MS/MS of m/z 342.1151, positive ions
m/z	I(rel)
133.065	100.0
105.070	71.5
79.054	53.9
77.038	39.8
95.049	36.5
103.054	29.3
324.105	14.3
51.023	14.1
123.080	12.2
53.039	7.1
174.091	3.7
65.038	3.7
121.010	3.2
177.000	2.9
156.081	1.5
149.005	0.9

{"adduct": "[M+H]+", "candidate_formulas": "C12H22ClFN3O3P (+2.0 ppm), C19H19NO3S (-2.2 ppm), C17H13F2N5O (-2.9 ppm); 38 CHNOPSFCl formulas within 5 ppm", "formula": "C19H19NO3S", "precursor_ion": "C19H20NO3S+", "smiles": "Cc1ccc(C(=O)NCC(O)c2cc(-c3ccco3)cs2)c(C)c1", "instrument": "Orbitrap ID-X, MSn scans merged into one pseudo-MS2", "collision_energy": "NCE 20/30/40/60 merged"}
